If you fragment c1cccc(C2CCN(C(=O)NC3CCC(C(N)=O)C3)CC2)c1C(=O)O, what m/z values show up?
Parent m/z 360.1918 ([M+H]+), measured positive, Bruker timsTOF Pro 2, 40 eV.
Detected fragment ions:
111.0925(19); 117.0709(36); 128.0627(18); 129.0706(17); 138.0559(25)
143.0864(100); 145.1021(37); 157.0661(14); 159.0812(15); 170.0976(12)
171.0818(84); 188.1080(26); 189.0920(9); 206.1187(92); 214.0875(17)
232.0975(9)
